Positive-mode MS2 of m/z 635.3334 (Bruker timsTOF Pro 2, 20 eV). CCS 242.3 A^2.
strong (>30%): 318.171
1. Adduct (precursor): [2M+H]+
2. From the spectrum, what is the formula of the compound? C18H23NO4
3. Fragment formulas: 318.171 C18H24NO4+
